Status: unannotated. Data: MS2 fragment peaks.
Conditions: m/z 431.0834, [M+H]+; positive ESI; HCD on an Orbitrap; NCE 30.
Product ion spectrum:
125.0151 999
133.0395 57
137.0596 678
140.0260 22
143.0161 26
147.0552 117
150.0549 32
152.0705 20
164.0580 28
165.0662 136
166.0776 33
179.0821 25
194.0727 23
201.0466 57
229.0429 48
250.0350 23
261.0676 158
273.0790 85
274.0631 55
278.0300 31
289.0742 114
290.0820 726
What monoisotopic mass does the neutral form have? 430.0754
Fragmentation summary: 289.0742 C15H14ClN2O2+, 273.0790 C15H14ClN2O+, 201.0466 C13H10Cl+, 165.0662 C8H9N2O2+, 147.0552 C8H7N2O+, 137.0596 C8H9O2+, 133.0395 C7H5N2O+, 125.0151 C7H6Cl+
Formula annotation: C21H19ClN2O4S
What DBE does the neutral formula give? 13
Predicted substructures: methoxy; sulfonamide; benzene ring; aryl chloride
Structural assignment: COc1cccc(C=NNS(=O)(=O)c2ccccc2)c1OCc1cccc(Cl)c1
Name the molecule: N'-{2-[(3-chlorobenzyl)oxy]-3-methoxybenzylidene}benzenesulfonohydrazide
